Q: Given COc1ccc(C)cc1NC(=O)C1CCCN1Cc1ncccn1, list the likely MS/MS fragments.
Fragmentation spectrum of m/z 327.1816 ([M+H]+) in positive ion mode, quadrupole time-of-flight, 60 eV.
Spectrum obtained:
162.103 (100, C9H12N3+), 160.088 (7, C9H10N3+), 145.077 (37, C9H9N2+), 134.073 (14, C7H8N3+), 133.076 (14, C8H9N2+), 119.061 (6, C7H7N2+), 118.066 (3, C8H8N+), 118.053 (4, C7H6N2+), 117.045 (5, C7H5N2+), 107.061 (12, C6H7N2+), 95.060 (13, C5H7N2+), 94.053 (16, C5H6N2+), 93.045 (18, C5H5N2+), 82.066 (32, C5H8N+), 81.045 (8, C4H5N2+), 80.050 (3, C5H6N+), 69.058 (24, C4H7N+), 68.050 (36, C4H6N+), 66.035 (3, C4H4N+)
CCS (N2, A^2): 182.9
